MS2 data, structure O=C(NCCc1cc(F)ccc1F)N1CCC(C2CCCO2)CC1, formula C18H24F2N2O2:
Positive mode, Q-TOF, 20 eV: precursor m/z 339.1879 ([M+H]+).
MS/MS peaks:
>30%: 138.1283 [C9H16N+], 156.1388 [C9H18NO+], 182.1179 [C10H16NO2+], 339.1879 [C18H25F2N2O2+]
Ion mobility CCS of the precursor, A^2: 177.1
